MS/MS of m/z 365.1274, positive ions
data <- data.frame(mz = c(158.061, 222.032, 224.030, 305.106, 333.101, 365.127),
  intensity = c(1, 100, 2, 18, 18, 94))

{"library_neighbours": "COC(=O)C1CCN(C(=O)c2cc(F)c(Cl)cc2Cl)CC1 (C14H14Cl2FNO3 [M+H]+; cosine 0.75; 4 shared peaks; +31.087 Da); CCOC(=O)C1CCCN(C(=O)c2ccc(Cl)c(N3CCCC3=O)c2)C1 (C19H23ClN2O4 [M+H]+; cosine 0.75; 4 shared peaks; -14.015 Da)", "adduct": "[M+H]+", "formula": "C18H21ClN2O4", "fragments": "333.101 C17H18ClN2O3+; 305.106 C16H18ClN2O2+; 222.032 C11H9ClNO2+", "neutral_losses": "CH4O (methanol) to 333.101", "smiles": "COC(=O)C1CCN(C(=O)c2ccc(Cl)c(N3CCCC3=O)c2)CC1", "instrument": "Bruker timsTOF Pro 2", "collision_energy": "20 eV", "ccs": "186.1"}
